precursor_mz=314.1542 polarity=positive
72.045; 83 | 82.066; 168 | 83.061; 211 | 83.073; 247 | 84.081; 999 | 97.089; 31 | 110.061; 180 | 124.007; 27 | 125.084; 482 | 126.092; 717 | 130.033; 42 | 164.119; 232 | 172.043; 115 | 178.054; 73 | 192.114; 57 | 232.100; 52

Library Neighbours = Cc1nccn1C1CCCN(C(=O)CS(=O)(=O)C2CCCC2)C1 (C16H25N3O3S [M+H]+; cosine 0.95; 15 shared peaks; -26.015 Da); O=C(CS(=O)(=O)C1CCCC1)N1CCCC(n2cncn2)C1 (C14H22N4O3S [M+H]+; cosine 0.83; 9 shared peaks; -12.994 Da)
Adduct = [M+H]+
Neutral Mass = 313.1460
Formula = C14H23N3O3S
Diagnostic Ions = 84.081 = tetrahydropyridinium (piperidine type)
Smiles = Cc1nccn1C1CCCN(C(=O)CS(=O)(=O)C(C)C)C1
Instrument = Bruker timsTOF Pro 2
Collision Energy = 40 eV
Ccs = 168.0
